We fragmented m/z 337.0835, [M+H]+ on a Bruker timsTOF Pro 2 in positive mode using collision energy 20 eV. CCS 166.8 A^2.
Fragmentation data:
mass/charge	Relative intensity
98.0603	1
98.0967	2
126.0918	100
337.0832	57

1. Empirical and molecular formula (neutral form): C13H15F3N2O3S
2. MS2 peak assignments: 126.0918 C7H12NO+
3. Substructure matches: lactam; sulfonamide; benzene ring; aryl fluoride
4. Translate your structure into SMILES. CC(CN1CCCC1=O)NS(=O)(=O)c1cc(F)c(F)cc1F
